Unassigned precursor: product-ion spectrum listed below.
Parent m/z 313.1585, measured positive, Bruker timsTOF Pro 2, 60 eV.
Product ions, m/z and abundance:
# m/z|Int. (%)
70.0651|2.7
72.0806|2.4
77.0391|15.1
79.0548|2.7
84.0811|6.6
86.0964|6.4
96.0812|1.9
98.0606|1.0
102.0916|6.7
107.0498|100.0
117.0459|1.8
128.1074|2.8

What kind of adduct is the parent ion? [M+H]+. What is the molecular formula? C15H24N2O3S. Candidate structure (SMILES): C(NCc1ccc(S(C)(=O)=O)cc1)C1CN(CC)CCO1.
